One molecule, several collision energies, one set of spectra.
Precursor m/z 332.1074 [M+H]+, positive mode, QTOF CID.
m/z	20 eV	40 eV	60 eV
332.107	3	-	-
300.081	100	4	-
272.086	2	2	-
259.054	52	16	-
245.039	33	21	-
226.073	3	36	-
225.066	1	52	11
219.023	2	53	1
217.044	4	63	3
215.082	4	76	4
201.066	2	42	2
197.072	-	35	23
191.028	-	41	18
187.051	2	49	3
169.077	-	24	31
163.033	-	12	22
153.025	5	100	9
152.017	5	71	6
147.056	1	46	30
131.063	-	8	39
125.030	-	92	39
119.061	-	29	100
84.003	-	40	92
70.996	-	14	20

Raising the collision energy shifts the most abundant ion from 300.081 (C15H14N3O2S+) to 119.061 (C7H7N2+).
{"formula": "C16H17N3O3S", "smiles": "COC(C)c1nc(C)c(C(=O)N2CC(=O)Nc3ccccc32)s1"}
